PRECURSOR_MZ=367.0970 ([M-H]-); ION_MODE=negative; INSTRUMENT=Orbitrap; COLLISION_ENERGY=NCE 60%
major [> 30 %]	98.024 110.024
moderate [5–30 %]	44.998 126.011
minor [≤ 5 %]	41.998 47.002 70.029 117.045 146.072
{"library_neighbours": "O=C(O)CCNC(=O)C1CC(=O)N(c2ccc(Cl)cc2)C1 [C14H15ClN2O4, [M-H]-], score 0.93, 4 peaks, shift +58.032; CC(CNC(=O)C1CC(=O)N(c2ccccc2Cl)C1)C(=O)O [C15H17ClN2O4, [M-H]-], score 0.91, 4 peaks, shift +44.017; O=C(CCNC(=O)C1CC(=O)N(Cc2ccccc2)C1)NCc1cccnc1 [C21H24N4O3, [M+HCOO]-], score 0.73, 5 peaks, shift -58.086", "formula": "C19H17ClN4O2", "diagnostic_ions": "41.998 = cyanate", "smiles": "O=C(NCc1nc2ccccc2[nH]1)C1CC(=O)N(c2ccc(Cl)cc2)C1"}
